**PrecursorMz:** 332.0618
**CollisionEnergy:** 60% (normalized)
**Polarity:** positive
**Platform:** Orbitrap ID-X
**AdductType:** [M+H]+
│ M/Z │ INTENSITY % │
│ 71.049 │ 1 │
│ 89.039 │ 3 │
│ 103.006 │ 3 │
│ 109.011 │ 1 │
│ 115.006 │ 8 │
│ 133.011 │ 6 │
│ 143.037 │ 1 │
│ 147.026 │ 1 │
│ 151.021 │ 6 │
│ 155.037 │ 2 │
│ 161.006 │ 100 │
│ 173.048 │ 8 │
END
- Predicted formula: C16H14ClN3OS
- Report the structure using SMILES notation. O=C(c1cc2ccccc2s1)N1CC(Cn2cc(Cl)cn2)C1
